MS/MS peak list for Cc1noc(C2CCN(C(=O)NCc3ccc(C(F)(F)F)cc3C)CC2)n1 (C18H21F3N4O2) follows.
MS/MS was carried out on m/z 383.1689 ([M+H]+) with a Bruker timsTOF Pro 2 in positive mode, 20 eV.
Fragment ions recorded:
big peaks: 194.093 [C9H12N3O2+]
mid-size peaks: 168.114,173.058,383.170 [C18H22F3N4O2+]
small peaks: 151.088
